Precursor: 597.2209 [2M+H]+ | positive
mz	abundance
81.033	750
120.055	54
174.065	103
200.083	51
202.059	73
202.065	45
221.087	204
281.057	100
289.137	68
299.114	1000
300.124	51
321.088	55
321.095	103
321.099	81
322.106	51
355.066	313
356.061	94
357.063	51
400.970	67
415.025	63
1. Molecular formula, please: C15H14N4O3
2. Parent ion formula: C30H29N8O6+
3. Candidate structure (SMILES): c1(-c2noc(CCC(=O)NCc3ccco3)n2)ccccn1
4. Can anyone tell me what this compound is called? N-[(furan-2-yl)methyl]-3-[3-(pyridin-2-yl)-1,2,4-oxadiazol-5-yl]propanamide
5. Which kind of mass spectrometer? Bruker timsTOF Pro 2
6. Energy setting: 40 eV
